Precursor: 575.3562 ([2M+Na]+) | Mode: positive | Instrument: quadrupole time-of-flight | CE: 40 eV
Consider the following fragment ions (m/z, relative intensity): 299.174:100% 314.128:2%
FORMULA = C16H24N2O2
